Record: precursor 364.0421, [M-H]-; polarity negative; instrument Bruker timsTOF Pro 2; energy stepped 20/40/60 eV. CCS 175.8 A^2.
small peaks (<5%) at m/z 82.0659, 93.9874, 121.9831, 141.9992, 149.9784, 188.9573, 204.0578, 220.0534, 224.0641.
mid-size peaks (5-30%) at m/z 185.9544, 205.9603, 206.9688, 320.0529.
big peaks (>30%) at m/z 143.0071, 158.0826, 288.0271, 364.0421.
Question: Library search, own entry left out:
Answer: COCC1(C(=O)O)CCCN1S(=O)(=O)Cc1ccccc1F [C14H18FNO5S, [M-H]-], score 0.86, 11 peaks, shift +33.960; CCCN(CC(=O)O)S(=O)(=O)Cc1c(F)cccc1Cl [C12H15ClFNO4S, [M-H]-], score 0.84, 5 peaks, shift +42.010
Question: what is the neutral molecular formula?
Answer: C14H17ClFNO5S
Question: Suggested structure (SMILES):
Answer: C1(COC)(C(=O)O)CCCN1S(=O)(=O)Cc1c(F)cccc1Cl
Question: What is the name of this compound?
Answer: 1-[(2-chloro-6-fluorophenyl)methanesulfonyl]-2-(methoxymethyl)pyrrolidine-2-carboxylic acid
